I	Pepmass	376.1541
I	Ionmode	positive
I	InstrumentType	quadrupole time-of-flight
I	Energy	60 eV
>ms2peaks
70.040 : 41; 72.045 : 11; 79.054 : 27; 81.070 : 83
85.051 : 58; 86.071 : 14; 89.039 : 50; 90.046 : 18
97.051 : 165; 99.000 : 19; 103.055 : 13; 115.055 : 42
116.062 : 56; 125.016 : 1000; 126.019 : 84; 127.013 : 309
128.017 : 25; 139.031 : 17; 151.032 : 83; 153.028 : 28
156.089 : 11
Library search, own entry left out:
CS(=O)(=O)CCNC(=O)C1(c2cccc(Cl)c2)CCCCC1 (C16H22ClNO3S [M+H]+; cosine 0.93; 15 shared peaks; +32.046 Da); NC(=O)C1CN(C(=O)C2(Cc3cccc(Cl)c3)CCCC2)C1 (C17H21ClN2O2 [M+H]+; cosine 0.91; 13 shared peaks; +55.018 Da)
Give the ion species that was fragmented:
[M+H]+
Formula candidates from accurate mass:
C18H22ClN5O2 (+1.7 ppm), C16H27ClN3O3P (-2.8 ppm), C14H28F2NO4PS (+6.3 ppm); 89 CHNOPSFCl formulas within 10 ppm
Elemental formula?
C18H22ClN5O2
Annotated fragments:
151.032 C9H8Cl+; 125.016 C7H6Cl+; 97.051 C3H5N4+
Identify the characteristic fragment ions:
125.016 = chlorobenzyl
What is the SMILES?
C1CCCCC1(C(=O)Nc1ncn(CC(=O)NC)n1)c1cccc(Cl)c1
